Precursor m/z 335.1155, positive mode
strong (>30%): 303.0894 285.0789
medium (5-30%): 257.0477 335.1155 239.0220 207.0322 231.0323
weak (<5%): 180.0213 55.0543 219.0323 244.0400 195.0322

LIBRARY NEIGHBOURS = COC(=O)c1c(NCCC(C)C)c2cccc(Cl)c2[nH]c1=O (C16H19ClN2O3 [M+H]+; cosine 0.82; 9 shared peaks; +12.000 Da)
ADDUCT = [M+H]+
NEUTRAL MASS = 334.1084
CANDIDATE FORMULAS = C12H24F2O4S2 (-0.6 ppm), C17H19ClN2O3 (-0.6 ppm), C14H23Cl2F3O (+1.3 ppm), C11H22F3N2O2PS (-2.8 ppm); 36 CHNOPSFCl formulas within 5 ppm
FORMULA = C17H19ClN2O3
PRECURSOR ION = C17H20ClN2O3+
FRAGMENTS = 303.0894 C16H16ClN2O2+, 285.0789 C16H14ClN2O+, 257.0477 C14H10ClN2O+
NEUTRAL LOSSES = CH4O (methanol) to 303.0894
CLASS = Quinolines and derivatives / Quinolones and derivatives
SMILES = COC(=O)c1c(NC2CCCCC2)c2cccc(Cl)c2[nH]c1=O
NAME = METHYL 8-CHLORO-4-(CYCLOHEXYLAMINO)-2-OXO-1,2-DIHYDROQUINOLINE-3-CARBOXYLATE
INSTRUMENT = Orbitrap ID-X
COLLISION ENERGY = merged NCE 20/30/60
